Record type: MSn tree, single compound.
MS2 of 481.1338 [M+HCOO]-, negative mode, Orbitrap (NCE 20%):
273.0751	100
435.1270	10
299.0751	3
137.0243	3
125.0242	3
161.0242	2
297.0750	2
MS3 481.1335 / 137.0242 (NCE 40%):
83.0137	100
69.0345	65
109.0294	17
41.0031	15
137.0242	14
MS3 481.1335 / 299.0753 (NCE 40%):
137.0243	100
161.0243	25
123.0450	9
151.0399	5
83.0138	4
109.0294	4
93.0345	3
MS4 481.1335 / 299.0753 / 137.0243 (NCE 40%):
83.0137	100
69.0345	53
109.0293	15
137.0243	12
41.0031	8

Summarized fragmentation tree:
C22H25O12-, minus C15H20O9 gives C7H5O3-
C22H25O12-, minus C9H10O4 gives C13H15O8-, minus C6H10O5 gives C7H5O3-
Suggest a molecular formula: C21H24O10
Chemical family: Flavonoid glycosides
NPClassifier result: Shikimates and Phenylpropanoids / Flavonoids
Suggested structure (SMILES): OCC1OC(Oc2cc(O)c3c(c2)OC(c2ccc(O)cc2)C(O)C3)C(O)C(O)C1O
Organism(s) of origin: Wisteria floribunda
